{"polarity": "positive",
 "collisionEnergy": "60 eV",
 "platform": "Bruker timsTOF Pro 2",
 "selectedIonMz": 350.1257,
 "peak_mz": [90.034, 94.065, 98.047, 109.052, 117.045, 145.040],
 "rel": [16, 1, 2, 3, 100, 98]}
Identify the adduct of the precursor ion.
[M+H]+
Identify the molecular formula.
C18H15N5O3
What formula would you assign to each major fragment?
145.040 C8H5N2O+; 117.045 C7H5N2+; 90.034 C6H4N+
Structural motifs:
amide; benzene ring; imidazole
Q: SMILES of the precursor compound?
Cc1nnc(COc2ccc(NC(=O)c3ccc4[nH]cnc4c3)cc2)o1
